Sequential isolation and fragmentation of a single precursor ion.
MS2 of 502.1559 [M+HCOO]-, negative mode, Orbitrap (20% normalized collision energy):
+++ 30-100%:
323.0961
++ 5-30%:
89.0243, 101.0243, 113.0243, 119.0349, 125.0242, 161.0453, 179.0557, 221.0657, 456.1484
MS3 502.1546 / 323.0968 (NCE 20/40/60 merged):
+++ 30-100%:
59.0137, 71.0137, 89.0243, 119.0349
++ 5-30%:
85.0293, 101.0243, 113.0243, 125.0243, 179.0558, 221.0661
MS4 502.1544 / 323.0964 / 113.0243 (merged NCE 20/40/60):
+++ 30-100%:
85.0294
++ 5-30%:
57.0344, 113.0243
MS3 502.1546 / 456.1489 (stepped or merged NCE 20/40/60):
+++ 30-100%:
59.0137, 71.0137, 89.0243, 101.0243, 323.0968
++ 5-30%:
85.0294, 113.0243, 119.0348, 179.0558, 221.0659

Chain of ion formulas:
C21H28NO13-, minus C9H9NO3 gives C12H19O10-, minus C7H14O7 gives C5H5O3-
C21H28NO13-, minus CH2O2 gives C20H26NO11-
1. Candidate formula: C20H27NO11
2. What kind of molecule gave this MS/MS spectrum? Organic oxygen compounds > Organooxygen compounds > Carbohydrates and carbohydrate conjugates
3. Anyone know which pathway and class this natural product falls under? Amino acids and Peptides; Amino acid glycosides
4. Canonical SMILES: N#CC(OC1OC(COC2OC(CO)C(O)C(O)C2O)C(O)C(O)C1O)c1ccccc1
